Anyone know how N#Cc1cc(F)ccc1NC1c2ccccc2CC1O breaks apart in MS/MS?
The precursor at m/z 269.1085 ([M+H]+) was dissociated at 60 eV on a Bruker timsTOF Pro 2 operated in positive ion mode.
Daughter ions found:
110.040 100 C6H5FN+
115.055 95
83.030 81
90.034 34 C6H4N+
77.039 32 C6H5+
105.071 27
79.055 25 C6H7+
103.055 24 C8H7+
137.051 16 C7H6FN2+
138.035 14
91.055 12
117.058 12 C8H7N+
Collision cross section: 158.0
